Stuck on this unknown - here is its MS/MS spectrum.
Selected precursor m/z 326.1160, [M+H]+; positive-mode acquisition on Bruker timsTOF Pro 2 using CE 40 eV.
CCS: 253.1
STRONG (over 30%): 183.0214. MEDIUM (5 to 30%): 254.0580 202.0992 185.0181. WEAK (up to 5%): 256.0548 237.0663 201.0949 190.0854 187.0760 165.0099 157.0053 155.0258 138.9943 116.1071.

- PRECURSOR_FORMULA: C16H21ClNO4+
- Determine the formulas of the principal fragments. 254.0580 C12H13ClNO3+; 183.0214 C9H8ClO2+
- Interpret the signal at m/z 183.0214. C9H8ClO2+
- Best-fit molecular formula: C16H20ClNO4
- Inferred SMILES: CC1(C)COCCN1C(=O)Cc1cc(Cl)c2c(c1)OCCO2
